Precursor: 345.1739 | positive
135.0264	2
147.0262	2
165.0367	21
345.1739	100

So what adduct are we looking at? [M+H]+
Empirical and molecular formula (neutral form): C18H24N4OS
SMILES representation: C1CN(c2nccn2CC)CCN1C(=O)c1ccccc1SCC
MS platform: Orbitrap ID-X
Collision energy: NCE 20%
